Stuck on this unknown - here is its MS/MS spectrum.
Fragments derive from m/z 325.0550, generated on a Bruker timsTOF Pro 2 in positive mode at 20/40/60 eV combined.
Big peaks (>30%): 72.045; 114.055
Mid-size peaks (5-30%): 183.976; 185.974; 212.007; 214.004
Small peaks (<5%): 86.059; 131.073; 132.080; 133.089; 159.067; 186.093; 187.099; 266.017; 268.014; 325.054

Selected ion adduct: [M+H]+. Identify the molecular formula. C14H17BrN2O2. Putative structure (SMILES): CC(=O)NCCC(=O)N1CCCc2cc(Br)ccc21. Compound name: N-[3-(6-bromo-1,2,3,4-tetrahydroquinolin-1-yl)-3-oxopropyl]acetamide.
